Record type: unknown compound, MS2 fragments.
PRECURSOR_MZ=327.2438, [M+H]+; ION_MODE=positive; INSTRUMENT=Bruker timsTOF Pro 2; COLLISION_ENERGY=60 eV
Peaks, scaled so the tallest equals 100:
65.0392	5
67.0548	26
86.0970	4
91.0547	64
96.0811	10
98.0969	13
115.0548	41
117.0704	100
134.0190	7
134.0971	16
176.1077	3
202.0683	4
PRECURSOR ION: C21H31N2O+
FORMULA: C21H30N2O
GROUPS: amide, tertiary amine, benzene ring, piperidine
SMILES: O=C(CC1C=CCC1)NC(Cc1ccccc1)CN1CCCCC1
